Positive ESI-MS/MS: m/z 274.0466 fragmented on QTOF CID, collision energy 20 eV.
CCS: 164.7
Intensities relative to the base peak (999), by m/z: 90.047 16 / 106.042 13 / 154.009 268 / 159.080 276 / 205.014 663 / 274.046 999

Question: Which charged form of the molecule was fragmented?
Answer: [M+H]+
Question: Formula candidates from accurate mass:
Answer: C6H13Cl2N5O3 (-0.8 ppm), C9H8FN3O6 (-1.4 ppm), C10H9F2N3O2S (+3.6 ppm), C7H8ClF4N5 (-4.1 ppm), C8H13ClFNO6 (-8.1 ppm); 38 CHNOPSFCl formulas within 10 ppm
Question: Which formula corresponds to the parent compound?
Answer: C10H9F2N3O2S
Question: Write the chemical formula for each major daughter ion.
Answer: 205.014 C8H7F2O2S+
Question: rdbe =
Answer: 7
Question: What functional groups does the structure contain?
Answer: sulfone; benzene ring
Question: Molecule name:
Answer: 1-[(4-difluoromethanesulfonylphenyl)methyl]-1H-1,2,4-triazole
Question: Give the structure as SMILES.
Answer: O=S(=O)(c1ccc(Cn2cncn2)cc1)C(F)F
